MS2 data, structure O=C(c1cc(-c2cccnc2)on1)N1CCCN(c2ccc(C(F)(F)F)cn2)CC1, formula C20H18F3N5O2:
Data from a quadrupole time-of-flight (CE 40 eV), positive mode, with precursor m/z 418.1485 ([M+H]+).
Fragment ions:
strong [above 30% of base peak]: 398.1424 [C20H18F2N5O2+], 203.0788 [C9H10F3N2+], 272.1013 [C12H13F3N3O+], 230.0928 [C12H12N3O2+], 173.0352 [C9H5N2O2+], 202.0628 [C10H8N3O2+], 175.0486 [C7H6F3N2+], 201.0637 [C9H8F3N2+], 106.0291 [C6H4NO+], 189.0640 [C8H8F3N2+]. medium [5-30%]: 159.0562, 244.0694 [C10H9F3N3O+], 216.0771 [C11H10N3O2+], 418.1475 [C20H19F3N5O2+], 131.0606 [C8H7N2+], 229.0951 [C11H12F3N2+].
CCS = 194.2
